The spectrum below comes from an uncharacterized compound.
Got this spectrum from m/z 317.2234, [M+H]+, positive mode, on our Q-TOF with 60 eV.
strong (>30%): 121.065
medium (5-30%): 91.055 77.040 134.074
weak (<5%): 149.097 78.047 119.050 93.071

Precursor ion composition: C19H29N2O2+
Assignment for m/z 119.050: C8H7O+
Chemical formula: C19H28N2O2
Which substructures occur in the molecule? methoxy, urea, benzene ring, piperidine
Predicted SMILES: COc1ccc(C(CC)NC(=O)N2CCC3(CCC3)CC2)cc1
